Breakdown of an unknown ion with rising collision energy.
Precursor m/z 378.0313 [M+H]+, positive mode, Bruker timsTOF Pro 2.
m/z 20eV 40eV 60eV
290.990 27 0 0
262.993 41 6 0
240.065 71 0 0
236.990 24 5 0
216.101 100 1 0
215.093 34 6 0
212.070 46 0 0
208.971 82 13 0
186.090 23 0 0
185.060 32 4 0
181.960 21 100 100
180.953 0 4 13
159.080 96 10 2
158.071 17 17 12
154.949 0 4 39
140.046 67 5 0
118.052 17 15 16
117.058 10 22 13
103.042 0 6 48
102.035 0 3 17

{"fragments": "154.949 C6H4Br+, 140.046 C5H6N3O2+", "formula": "C13H12BrN7O2", "smiles": "CNC(=O)Cc1noc(Cn2nnc(-c3ccc(Br)cc3)n2)n1"}
